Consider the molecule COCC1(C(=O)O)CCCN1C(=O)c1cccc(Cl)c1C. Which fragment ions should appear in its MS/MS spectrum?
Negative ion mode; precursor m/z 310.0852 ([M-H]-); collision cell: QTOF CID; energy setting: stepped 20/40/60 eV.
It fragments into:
310.085 [28]
234.069 [100]
218.038 [66]
216.059 [11]
206.075 [28]
206.038 [17]
198.093 [11]
191.027 [2]
182.060 [2]
170.062 [3]
165.012 [3]
82.066 [5]
75.009 [3]
